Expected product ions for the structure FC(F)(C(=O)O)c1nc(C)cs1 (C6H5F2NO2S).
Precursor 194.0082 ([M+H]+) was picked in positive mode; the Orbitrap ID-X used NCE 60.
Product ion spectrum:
MODERATE: m/z 70.9946 / 77.0194 / 149.0102 [C5H5F2NS+] / 166.0131 [C5H6F2NOS+]
MAJOR: m/z 72.0024 / 104.0302 / 148.0023 [C5H4F2NS+]
